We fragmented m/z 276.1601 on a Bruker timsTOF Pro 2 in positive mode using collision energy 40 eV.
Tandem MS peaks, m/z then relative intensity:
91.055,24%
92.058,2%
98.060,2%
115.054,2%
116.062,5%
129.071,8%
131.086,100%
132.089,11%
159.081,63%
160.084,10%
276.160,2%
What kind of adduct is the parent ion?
[M+H]+
What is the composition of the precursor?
C16H22NO3+
The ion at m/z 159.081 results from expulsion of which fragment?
C5H11NO2
Best-fit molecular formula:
C16H21NO3
What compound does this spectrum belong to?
4-(hydroxymethyl)-1-(5,6,7,8-tetrahydronaphthalene-1-carbonyl)pyrrolidin-3-ol
Q: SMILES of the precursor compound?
O=C(c1cccc2c1CCCC2)N1CC(O)C(CO)C1
